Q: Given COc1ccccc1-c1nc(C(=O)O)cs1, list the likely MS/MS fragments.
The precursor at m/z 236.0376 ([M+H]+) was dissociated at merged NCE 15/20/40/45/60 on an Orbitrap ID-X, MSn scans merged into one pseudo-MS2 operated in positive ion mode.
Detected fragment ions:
tall (> 30 %): 236.037 [C11H10NO3S+]
medium (5–30 %): 91.054 [C7H7+], 56.979, 190.032 [C10H8NOS+], 137.005, 104.049, 119.049, 146.060, 218.027 [C11H8NO2S+], 175.009 [C9H5NOS+], 133.052, 116.049
